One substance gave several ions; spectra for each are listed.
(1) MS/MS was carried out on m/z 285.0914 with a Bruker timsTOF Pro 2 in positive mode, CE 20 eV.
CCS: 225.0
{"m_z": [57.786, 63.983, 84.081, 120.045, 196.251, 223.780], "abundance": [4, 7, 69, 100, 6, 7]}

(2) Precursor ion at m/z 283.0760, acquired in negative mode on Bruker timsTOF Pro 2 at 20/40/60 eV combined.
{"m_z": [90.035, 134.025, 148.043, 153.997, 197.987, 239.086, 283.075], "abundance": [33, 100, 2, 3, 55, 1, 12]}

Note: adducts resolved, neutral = 284.0841 from 285.0914 as [M+H]+; 284.0833 from 283.0760 as [M-H]-.
{"formula": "C12H16N2O4S", "fragments": "from the [M-H]- precursor, 197.987 C7H4NO4S-; 134.025 C7H4NO2-; 90.035 C6H4N-", "smiles": "O=C(O)c1cccc(NS(=O)(=O)N2CCCCC2)c1"}
